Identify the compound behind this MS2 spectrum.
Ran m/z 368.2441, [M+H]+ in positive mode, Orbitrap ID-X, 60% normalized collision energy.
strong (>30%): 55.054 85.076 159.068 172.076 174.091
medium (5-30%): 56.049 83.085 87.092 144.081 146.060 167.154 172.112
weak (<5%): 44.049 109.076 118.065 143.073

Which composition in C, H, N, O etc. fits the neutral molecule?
C21H29N5O
Q: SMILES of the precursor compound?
C1CC(N2CCCCC2)CCN1C(=O)c1cn(-c2ccc(CC)cc2)nn1
